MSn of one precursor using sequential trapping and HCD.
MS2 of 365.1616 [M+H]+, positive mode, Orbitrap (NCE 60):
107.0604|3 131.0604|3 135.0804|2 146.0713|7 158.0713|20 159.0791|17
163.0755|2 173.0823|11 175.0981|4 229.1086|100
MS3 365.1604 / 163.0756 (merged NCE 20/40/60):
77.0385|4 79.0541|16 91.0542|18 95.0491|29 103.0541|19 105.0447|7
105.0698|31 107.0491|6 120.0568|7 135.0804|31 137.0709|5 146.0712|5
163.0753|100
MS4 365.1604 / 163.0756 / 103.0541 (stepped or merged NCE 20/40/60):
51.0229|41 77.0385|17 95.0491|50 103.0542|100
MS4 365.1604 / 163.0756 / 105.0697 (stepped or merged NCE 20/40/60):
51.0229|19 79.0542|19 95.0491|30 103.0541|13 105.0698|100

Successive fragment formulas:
C20H21N4O3+, minus C10H10N4O gives C10H11O2+, minus C2H4O2 gives C8H7+
C20H21N4O3+, minus C10H10N4O gives C10H11O2+, minus C2H2O2 gives C8H9+
What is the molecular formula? C20H20N4O3. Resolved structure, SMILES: COc1ccc2c(c1)CC(C(=O)NCc1ccnc(-n3ccnc3)c1)CO2.
